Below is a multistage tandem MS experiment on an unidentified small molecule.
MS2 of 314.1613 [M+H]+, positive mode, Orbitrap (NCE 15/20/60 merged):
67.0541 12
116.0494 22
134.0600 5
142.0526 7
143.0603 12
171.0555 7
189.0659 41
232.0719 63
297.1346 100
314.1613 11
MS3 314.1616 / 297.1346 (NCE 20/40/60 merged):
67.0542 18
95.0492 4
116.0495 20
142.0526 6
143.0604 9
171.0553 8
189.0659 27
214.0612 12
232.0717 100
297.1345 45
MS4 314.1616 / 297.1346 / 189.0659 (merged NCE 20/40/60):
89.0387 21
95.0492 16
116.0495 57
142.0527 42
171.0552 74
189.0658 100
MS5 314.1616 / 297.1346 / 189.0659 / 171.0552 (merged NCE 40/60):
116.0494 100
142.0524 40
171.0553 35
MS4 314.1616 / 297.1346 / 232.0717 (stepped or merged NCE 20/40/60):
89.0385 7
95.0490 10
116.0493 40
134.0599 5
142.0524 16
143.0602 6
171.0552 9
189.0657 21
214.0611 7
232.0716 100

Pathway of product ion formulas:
C16H20N5O2+, minus H3N gives C16H17N4O2+
Q: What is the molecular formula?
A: C16H19N5O2
Q: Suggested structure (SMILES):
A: NC(=O)c1cc(C(=O)NCC(N)C2CC2)nn1-c1ccccc1
